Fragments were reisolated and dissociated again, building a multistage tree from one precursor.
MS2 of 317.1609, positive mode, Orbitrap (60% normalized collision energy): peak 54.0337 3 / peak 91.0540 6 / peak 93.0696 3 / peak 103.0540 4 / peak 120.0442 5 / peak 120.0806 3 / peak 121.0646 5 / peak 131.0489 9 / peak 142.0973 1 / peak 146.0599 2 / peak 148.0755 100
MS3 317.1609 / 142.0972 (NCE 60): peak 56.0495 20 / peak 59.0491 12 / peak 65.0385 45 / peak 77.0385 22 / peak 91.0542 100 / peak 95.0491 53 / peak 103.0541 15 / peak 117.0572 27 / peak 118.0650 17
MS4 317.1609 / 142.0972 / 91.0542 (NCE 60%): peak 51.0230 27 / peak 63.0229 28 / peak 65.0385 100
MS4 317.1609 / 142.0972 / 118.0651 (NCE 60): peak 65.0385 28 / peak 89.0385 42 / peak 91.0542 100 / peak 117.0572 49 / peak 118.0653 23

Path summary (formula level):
C16H21N4O3+, minus C10H9NO2 gives C6H12N3O+
adduct: [M+H]+
formula: C16H20N4O3
smiles: COCCn1cc(NC(=O)C2NCCOc3ccccc32)cn1
